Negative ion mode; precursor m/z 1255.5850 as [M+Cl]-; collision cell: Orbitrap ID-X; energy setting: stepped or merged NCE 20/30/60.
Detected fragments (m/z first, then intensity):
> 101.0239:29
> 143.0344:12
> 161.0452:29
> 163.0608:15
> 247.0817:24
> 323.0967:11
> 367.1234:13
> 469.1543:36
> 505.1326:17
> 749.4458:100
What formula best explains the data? C59H96O26. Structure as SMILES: C=C(C)C1CCC2(C(=O)OC3OC(COC4OC(CO)C(OC5OC(C)C(O)C(O)C5O)C(O)C4O)C(O)C(O)C3O)CCC3(C)C(CCC4C5(C)CCC(OC6OCC(O)C(O)C6OC6OC(C)C(O)C(O)C6O)C(C)(CO)C5CCC43C)C12. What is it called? Anemoside B4.
